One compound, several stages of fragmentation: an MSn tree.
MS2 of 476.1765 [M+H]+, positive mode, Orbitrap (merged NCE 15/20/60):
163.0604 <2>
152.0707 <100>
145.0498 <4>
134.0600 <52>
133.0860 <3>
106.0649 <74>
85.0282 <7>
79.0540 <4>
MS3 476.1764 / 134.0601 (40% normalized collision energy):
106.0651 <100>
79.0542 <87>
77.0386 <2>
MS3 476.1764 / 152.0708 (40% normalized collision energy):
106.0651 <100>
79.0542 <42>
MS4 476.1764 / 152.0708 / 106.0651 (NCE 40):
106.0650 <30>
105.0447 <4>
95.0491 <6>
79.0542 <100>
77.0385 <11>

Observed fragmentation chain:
C20H30NO12+, minus C12H22O11 gives C8H8NO+
C20H30NO12+, minus C12H20O10 gives C8H10NO2+, minus CH2O2 gives C7H8N+
Question: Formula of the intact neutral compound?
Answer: C20H29NO12
Question: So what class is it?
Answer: Lipids and lipid-like molecules > Fatty Acyls > Fatty acyl glycosides
Question: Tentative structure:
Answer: NC(=O)C(OC1OC(COC2OC(CO)C(O)C(O)C2O)C(O)C(O)C1O)c1ccccc1
